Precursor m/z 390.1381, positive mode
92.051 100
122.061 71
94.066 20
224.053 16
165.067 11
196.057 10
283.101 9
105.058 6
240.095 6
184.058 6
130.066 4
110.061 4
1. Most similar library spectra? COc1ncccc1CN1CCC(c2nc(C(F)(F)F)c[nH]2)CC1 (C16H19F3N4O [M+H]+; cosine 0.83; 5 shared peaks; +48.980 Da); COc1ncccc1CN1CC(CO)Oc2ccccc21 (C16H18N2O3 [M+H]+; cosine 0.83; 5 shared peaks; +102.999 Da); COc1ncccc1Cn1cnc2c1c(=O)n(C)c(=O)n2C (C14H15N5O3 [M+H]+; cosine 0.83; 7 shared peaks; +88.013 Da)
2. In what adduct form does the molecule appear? [M+H]+
3. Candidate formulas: C18H17F2N5O3 (+2.3 ppm), C18H17F6N3 (-4.7 ppm), C12H22ClF2N5O5 (+7.9 ppm); 119 CHNOPSFCl formulas within 10 ppm
4. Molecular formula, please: C18H17F2N5O3
5. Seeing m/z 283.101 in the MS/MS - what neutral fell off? C6H5NO
6. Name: 1-[4-(difluoromethoxy)phenyl]-N-[(2-methoxypyridin-3-yl)methyl]-5-methyl-1H-1,2,3-triazole-4-carboxamide
7. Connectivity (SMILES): C(=O)(NCc1cccnc1OC)c1nnn(-c2ccc(OC(F)F)cc2)c1C
8. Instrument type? Bruker timsTOF Pro 2
9. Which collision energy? 40 eV
10. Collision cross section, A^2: 201.9
